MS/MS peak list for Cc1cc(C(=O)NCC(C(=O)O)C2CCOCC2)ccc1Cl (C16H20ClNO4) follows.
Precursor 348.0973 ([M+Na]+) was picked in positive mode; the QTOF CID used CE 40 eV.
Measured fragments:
large (30-100%): 102.0343 [C7H4N+] 130.0294 [C8H4NO+]
medium (5-30%): 130.0392 190.1347
